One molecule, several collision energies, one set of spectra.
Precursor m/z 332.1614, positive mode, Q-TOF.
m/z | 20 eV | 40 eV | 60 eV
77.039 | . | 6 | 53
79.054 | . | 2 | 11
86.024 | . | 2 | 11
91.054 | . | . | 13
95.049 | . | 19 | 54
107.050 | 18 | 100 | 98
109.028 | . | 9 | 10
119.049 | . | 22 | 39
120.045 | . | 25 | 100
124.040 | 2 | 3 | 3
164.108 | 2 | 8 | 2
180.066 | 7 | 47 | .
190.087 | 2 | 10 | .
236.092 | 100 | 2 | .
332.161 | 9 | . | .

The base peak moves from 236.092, C12H14NO4+, at the lowest energy to 120.045, C7H6NO+, at the highest.
1. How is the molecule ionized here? [M+H]+
2. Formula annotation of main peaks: 236.092 C12H14NO4+; 180.066 C9H10NO3+; 120.045 C7H6NO+; 95.049 C6H7O+; 86.024 C3H4NO2+; 79.054 C6H7+; 77.039 C6H5+
3. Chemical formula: C17H21N3O4
4. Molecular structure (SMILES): Cc1cc(C)n(Cc2ccc(C(=O)NC3(CC(=O)O)CCC3)o2)n1
5. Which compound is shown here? 2-(1-{5-[(3,5-dimethyl-1H-pyrazol-1-yl)methyl]furan-2-amido}cyclobutyl)acetic acid
